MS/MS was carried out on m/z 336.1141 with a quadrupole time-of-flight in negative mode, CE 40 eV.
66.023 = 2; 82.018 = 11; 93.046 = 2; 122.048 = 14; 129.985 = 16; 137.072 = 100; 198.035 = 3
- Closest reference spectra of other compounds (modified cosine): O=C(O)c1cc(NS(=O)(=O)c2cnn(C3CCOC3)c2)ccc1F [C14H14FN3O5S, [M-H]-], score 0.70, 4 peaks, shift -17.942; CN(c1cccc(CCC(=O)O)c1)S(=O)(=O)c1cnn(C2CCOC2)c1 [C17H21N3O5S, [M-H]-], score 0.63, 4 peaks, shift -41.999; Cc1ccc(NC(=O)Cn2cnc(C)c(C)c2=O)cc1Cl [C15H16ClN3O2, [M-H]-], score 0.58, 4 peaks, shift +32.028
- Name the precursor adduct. [M-H]-
- Candidate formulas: C14H19N5O3S (+1.5 ppm), C12H21F2N5S2 (+2.2 ppm), C9H23ClF2N5O2P (-9.5 ppm), C11H15N9O4 (-9.9 ppm); 62 CHNOPSFCl formulas within 10 ppm
- Formula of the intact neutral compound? C14H19N5O3S
- 2D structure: CN(C)c1ncccc1OC1CCN(S(=O)(=O)c2c[nH]cn2)C1
